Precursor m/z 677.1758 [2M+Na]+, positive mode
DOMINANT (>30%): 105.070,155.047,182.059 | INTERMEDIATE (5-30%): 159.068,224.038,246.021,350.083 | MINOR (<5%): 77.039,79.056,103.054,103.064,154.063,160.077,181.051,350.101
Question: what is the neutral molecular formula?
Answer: C18H17NO3S
Question: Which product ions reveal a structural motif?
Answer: 77.039 = phenyl
Question: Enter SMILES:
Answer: CC(c1ccccc1)S(=O)(=O)Cc1cc(-c2ccccc2)on1
Question: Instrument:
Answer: Bruker timsTOF Pro 2
Question: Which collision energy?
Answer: 60 eV
Question: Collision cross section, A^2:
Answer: 255.0
